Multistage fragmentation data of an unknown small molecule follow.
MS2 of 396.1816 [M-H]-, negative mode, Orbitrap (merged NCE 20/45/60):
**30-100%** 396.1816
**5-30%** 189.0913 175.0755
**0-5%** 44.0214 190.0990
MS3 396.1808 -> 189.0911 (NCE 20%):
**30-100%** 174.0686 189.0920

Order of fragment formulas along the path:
C23H26NO5- -(C11H13NO3)-> C12H13O2-
Molecular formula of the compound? C23H27NO5. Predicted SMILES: CCOC(=O)c1ccc(NC(=O)C2(c3ccc(OC)c(OC)c3)CCCC2)cc1.
